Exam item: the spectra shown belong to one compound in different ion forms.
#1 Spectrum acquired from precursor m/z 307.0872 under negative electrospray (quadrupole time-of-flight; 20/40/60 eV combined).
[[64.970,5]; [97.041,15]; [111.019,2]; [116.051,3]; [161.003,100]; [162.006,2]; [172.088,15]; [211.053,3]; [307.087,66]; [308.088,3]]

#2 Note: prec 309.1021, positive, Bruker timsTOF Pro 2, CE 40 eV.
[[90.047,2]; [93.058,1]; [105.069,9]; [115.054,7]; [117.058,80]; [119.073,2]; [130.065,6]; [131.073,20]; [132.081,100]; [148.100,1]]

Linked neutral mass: 308.0945 from 307.0872 as [M-H]-; 308.0948 from 309.1021 as [M+H]+
{"formula": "C13H16N4O3S", "fragments": "from the [M-H]- precursor, 161.003 C4H5N2O3S-; 116.051 C8H6N-; 97.041 C4H5N2O-; 64.970 HO2S-", "smiles": "O=S(=O)(NCc1ccc2c(c1)CNC2)c1c(N)noc1C"}
